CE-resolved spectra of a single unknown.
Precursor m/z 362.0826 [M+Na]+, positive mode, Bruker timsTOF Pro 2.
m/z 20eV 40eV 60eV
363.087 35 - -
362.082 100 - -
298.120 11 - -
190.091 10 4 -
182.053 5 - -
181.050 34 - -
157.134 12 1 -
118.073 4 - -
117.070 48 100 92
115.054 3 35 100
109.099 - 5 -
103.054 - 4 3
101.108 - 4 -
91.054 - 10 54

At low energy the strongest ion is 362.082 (C19H17NNaO3S+), but at high energy 115.054 (C9H7+) outgrows it.
Annotate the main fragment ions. 181.050 C10H8NNaO+, 117.070 C9H9+, 115.054 C9H7+, 91.054 C7H7+. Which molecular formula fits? C19H17NO3S. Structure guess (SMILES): O=S(=O)(CC=Cc1ccccc1)Cc1coc(-c2ccccc2)n1.
